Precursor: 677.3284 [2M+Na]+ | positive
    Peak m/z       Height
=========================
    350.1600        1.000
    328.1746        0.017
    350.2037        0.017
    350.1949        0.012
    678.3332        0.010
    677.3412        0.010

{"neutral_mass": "327.1695", "formula": "C17H21N5O2", "instrument": "Bruker timsTOF Pro 2", "collision_energy": "20 eV", "ccs": "260.4"}
